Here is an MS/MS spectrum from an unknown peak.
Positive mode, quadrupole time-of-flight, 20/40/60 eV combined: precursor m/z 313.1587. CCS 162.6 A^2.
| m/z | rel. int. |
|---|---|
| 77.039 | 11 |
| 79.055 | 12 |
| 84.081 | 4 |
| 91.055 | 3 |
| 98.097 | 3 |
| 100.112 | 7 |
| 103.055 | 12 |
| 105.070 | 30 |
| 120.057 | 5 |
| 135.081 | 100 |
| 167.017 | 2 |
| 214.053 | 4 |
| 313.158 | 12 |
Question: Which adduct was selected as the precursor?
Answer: [M+H]+
Question: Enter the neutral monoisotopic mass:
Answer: 312.1508
Question: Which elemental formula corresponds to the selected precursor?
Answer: C15H25N2O3S+
Question: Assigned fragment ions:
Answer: 214.053 C9H12NO3S+, 135.081 C9H11O+, 120.057 C8H8O+, 105.070 C8H9+, 103.055 C8H7+, 100.112 C6H14N+, 79.055 C6H7+, 77.039 C6H5+
Question: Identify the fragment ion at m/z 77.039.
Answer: C6H5+
Question: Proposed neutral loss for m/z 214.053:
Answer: C6H13N
Question: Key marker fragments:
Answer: 91.055 = benzyl/tropylium; 84.081 = tetrahydropyridinium (piperidine type); 77.039 = phenyl
Question: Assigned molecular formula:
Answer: C15H24N2O3S
Question: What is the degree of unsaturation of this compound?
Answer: 5
Question: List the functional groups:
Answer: methoxy, sulfonamide, benzene ring, piperidine
Question: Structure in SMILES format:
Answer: c1cccc(CCNS(=O)(=O)N2CCCCC2C)c1OC
